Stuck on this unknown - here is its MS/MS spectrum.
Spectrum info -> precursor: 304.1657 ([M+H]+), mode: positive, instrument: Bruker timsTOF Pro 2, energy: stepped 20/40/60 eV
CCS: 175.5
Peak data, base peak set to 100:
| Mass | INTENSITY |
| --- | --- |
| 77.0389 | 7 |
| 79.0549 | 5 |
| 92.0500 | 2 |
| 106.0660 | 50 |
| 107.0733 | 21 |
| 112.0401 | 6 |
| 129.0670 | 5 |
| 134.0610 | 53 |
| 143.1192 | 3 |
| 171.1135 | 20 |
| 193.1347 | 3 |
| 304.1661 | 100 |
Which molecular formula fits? C16H21N3O3. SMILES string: C(=O)(Cc1ccc(C)nc1)N(CCC)C1CC(=O)N(C)C1=O.
